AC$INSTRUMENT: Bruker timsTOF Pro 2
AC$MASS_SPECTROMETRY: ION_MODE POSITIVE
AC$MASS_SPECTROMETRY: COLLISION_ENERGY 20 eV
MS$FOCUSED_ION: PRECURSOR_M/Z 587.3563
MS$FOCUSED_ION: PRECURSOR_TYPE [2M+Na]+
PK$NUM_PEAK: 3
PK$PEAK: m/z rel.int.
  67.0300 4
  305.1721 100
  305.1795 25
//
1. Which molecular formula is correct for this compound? C17H22N4
2. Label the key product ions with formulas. 305.1721 C17H22N4Na+, 67.0300 C3H3N2+
3. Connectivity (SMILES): c1ccc(-n2cnnc2CNCC2CCC3CC3C2)cc1
